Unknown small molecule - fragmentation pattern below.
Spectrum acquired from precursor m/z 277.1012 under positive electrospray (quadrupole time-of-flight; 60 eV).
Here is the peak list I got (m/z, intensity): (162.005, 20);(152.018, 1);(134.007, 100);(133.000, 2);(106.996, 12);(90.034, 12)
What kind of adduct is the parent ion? [M+H]+. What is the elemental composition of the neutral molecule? C14H16N2O2S. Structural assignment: CC1CN(C(=O)c2ccc3ncsc3c2)CC1CO.
